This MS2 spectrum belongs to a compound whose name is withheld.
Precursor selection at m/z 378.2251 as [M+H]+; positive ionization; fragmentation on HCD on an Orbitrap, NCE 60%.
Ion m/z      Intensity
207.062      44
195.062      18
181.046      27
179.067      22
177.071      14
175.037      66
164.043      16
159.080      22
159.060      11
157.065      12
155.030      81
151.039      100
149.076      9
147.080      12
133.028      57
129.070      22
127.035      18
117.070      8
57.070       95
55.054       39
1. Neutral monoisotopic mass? 377.2178
2. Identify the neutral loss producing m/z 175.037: C11H25NO2
3. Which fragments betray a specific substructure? 57.070 = butyl cation
4. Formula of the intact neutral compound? C19H30F3NO3
5. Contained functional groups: alcohol, primary amine, benzene ring, trifluoromethyl
6. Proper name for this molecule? Amiselimod
7. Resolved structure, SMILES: CCCCCCCOc1ccc(CCC(N)(CO)CO)cc1C(F)(F)F
